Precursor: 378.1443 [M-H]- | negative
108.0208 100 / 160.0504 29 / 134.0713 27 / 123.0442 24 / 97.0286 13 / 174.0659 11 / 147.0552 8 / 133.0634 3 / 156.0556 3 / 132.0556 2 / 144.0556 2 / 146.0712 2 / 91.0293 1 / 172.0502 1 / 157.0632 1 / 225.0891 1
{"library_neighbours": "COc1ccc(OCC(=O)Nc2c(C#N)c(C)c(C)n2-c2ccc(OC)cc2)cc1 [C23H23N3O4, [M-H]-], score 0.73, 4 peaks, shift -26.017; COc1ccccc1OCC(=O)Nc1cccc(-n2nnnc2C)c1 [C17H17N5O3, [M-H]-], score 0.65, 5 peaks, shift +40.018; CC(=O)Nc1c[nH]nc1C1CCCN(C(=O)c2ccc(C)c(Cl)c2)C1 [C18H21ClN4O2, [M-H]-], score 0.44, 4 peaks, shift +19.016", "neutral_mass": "379.1532", "formula": "C21H21N3O4", "groups": "amide, methoxy, nitrile, benzene ring, furan", "smiles": "COc1ccccc1OCC(=O)Nc1c(C#N)c(C)c(C)n1Cc1ccco1", "name": "N-[3-cyano-1-(2-furylmethyl)-4,5-dimethyl-1H-pyrrol-2-yl]-2-(2-methoxyphenoxy)acetamide", "instrument": "Orbitrap ID-X", "collision_energy": "NCE 60%"}
